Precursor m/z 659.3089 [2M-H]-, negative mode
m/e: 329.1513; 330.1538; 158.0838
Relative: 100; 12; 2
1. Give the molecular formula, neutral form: C18H22N2O4
2. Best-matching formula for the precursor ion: C36H43N4O8-
3. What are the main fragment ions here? 329.1513 C18H21N2O4-
4. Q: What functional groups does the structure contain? carboxylic acid; amide; benzene ring; indole
5. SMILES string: Cn1cc(CC(=O)N(CC(=O)O)C2CCOCC2)c2ccccc21
6. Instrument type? Bruker timsTOF Pro 2
7. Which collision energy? 20 eV
8. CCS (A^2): 249.1
